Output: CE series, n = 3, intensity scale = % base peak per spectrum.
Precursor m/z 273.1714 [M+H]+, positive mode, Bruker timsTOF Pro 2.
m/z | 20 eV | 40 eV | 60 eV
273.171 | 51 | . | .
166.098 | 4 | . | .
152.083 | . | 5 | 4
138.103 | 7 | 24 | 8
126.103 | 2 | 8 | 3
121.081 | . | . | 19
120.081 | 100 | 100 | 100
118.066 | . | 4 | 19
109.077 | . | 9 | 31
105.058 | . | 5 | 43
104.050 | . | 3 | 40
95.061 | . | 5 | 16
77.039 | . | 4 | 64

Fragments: 138.103 C7H12N3+; 120.081 C8H10N+; 118.066 C8H8N+; 109.077 C6H9N2+; 105.058 C7H7N+; 104.050 C7H6N+; 95.061 C5H7N2+; 77.039 C6H5+
Formula: C15H20N4O
Smiles: Cc1nn(C)c(C)c1NC(=O)CN(C)c1ccccc1
